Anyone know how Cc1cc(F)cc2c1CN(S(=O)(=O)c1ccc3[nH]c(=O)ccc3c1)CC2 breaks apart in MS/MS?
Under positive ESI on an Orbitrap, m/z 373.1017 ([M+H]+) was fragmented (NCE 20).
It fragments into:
146.0598; 3
162.0549; 9
164.0869; 100
208.0063; 6
210.0219; 10
373.1008; 60
